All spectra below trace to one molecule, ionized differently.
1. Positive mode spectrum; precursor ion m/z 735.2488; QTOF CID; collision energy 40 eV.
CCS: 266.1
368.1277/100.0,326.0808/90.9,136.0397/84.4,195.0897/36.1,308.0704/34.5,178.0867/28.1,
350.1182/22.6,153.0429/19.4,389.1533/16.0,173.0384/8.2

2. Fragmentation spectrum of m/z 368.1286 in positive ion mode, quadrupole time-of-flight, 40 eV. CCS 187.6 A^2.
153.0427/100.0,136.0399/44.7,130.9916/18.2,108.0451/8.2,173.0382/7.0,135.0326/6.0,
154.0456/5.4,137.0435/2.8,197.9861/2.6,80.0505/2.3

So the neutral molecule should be 367.1208 from 735.2488 as [2M+H]+; 367.1213 from 368.1286 as [M+H]+.
Question: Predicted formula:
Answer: C16H21N3O5S
Question: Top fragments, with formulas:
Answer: from the [M+H]+ precursor, 173.0382 C6H9N2O2S+; 136.0399 C7H6NO2+; 135.0326 C7H5NO2+; 130.9916 C3H3N2O2S+; 108.0451 C6H6NO+
Question: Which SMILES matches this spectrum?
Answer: CC(C)n1cc(S(=O)(=O)Nc2cc(C(=O)O)ccc2OC(C)C)cn1
